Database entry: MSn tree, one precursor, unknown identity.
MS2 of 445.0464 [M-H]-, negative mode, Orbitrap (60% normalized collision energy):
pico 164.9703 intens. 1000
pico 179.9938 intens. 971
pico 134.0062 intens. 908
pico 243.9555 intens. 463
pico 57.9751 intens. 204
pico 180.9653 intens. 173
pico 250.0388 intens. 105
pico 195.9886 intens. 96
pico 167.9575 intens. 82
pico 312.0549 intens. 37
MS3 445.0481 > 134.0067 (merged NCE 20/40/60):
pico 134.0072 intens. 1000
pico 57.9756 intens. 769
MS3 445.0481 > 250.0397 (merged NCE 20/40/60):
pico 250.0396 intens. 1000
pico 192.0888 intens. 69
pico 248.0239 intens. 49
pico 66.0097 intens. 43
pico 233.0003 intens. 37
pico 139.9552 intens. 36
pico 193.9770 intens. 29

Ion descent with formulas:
C19H17N4O3S3- -(C12H13N3O3S2)-> C7H4NS-
State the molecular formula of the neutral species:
C19H18N4O3S3
Proposed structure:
CSc1nc2ccc(S(=O)(=O)Nc3c(C)n(C)n(-c4ccccc4)c3=O)cc2s1
